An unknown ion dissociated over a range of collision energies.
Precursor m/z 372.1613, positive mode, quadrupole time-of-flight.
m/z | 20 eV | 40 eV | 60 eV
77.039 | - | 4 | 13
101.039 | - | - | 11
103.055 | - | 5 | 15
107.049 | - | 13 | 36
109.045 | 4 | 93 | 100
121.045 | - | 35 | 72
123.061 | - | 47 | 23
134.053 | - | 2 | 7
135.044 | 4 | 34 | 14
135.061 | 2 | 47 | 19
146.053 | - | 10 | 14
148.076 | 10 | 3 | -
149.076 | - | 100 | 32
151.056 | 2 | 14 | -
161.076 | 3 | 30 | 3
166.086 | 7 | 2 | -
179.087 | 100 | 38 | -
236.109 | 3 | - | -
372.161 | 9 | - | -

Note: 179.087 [C11H12FO+] is the top peak at low CE, replaced by 109.045 [C7H6F+] once the energy is high.
Precursor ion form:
[M+H]+
Fragment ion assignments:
179.087 C11H12FO+; 161.076 C11H10F+; 151.056 C9H8FO+; 149.076 C10H10F+; 146.053 C10H7F+; 135.061 C9H8F+; 135.044 C8H7O2+; 123.061 C8H8F+
So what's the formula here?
C21H22FNO4
Connectivity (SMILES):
C1COCCC1(C(=O)N(C)Cc1ccc(C(=O)O)cc1)c1ccc(F)cc1
